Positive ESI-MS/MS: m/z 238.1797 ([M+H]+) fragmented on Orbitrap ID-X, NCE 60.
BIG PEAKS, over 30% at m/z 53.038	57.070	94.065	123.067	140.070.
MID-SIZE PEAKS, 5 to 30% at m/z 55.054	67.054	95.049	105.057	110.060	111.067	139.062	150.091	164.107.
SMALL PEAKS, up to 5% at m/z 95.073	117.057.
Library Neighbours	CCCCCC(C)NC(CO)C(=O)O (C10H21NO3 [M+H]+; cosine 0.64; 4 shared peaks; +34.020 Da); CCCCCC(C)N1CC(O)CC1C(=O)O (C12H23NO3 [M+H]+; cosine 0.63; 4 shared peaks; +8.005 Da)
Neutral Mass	237.1729
Formula	C14H23NO2
Precursor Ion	C14H24NO2+
Fragments	140.070 C7H10NO2+, 139.062 C7H9NO2+, 123.067 C7H9NO+, 105.057 C7H7N+, 94.065 C6H8N+, 57.070 C4H9+, 55.054 C4H7+, 53.038 C4H5+
Diagnostic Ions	57.070 = butyl cation
Class	Pyridines and derivatives / Hydropyridines
Name	Piroctone
Smiles	c1(CC(C)CC(C)(C)C)cc(C)cc(=O)n1O
